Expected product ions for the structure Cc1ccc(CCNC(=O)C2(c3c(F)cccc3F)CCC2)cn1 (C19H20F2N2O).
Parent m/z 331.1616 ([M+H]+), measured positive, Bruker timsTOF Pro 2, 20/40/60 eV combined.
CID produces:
77.0386 (44, C6H5+), 92.0497 (41, C6H6N+), 107.0732 (52, C7H9N+), 120.0812 (999, C8H10N+), 171.0560 (55), 303.1306 (145, C17H17F2N2O+), 331.1621 (691, C19H21F2N2O+)
CCS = 168.4
